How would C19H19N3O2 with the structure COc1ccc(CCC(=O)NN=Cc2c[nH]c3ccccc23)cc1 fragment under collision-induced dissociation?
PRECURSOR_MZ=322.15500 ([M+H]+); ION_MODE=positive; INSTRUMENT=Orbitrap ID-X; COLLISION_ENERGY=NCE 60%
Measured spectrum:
80.04906 15
108.04395 37
110.05964 12
116.04926 39 C8H6N+
118.06491 10 C8H8N+
121.06462 100 C8H9O+
143.06029 79 C9H7N2+
160.08697 11 C9H10N3+
